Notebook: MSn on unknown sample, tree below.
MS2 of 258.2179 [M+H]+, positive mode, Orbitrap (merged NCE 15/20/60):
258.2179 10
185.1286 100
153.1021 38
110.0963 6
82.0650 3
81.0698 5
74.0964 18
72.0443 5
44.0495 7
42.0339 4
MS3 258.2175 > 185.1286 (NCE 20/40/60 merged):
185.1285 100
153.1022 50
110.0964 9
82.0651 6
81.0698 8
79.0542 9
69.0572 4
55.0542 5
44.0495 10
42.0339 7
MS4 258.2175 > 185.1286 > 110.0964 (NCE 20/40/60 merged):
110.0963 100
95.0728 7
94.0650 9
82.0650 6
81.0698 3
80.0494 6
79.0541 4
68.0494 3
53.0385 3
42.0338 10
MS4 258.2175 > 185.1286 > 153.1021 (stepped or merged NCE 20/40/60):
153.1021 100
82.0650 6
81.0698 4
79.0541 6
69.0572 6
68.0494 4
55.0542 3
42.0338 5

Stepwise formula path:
C13H28N3O2+ -(C4H11N)-> C9H17N2O2+ -(C2H5NO2)-> C7H12N+
C13H28N3O2+ -(C4H11N)-> C9H17N2O2+ -(CH4O)-> C8H13N2O+
Chemical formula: C13H27N3O2
Can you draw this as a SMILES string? CCN(CC)C(=O)NCC1(COC)CCNCC1
